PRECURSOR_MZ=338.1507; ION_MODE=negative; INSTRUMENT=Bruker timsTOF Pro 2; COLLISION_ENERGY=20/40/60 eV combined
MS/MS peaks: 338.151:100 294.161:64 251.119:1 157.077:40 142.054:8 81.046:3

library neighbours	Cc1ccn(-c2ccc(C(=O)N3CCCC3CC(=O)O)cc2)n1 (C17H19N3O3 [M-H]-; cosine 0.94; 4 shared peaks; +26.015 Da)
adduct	[M-H]-
formula	C19H21N3O3
fragments	294.161 C18H20N3O-, 157.077 C10H9N2-, 142.054 C9H6N2-
smiles	Cc1ccn(-c2ccc(C(=O)N3CC4CCC3C(C(=O)O)C4)cc2)n1
